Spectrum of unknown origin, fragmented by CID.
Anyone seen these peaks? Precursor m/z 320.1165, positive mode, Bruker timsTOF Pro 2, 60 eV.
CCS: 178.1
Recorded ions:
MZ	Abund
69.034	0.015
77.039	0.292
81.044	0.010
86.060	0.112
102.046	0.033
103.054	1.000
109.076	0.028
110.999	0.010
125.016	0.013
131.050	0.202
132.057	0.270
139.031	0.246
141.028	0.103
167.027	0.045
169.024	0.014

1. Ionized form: [M+H]+
2. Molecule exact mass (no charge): 319.1088
3. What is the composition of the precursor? C16H19ClN3O2+
4. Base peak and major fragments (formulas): 139.031 C8H8Cl+, 103.054 C8H7+, 77.039 C6H5+
5. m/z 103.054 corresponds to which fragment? C8H7+
6. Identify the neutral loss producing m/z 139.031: C8H11N3O2
7. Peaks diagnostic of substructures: 77.039 = phenyl
8. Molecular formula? C16H18ClN3O2
9. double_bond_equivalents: 9
10. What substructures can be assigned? amide; benzene ring; pyrazole; aryl chloride
11. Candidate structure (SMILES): O=C(CCCn1cccn1)NC1CCOc2c(Cl)cccc21
